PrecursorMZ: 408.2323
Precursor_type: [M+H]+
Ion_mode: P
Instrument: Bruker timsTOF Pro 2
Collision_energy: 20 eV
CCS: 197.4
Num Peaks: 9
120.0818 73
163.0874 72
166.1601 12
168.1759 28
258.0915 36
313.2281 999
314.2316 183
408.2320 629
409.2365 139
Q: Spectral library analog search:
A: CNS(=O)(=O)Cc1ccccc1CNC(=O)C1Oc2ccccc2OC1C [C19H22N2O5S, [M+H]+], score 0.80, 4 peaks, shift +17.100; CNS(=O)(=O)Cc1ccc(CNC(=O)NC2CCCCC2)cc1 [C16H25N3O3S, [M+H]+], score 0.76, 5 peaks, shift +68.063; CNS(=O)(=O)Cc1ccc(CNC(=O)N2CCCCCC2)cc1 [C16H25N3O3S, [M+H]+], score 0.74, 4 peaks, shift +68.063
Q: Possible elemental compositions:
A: C21H33N3O3S (+1.9 ppm), C11H31F2N9O3S (+2.8 ppm), C21H30FN3O4 (+7.3 ppm); 59 CHNOPSFCl formulas within 10 ppm
Q: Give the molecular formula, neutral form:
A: C21H33N3O3S
Q: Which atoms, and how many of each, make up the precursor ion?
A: C21H34N3O3S+
Q: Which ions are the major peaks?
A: 313.2281 C20H29N2O+, 163.0874 C9H11N2O+, 120.0818 C8H10N+
Q: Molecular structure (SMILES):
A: CNS(=O)(=O)Cc1ccc(CNC(=O)NC2CCC3(CCCCC3)CC2)cc1
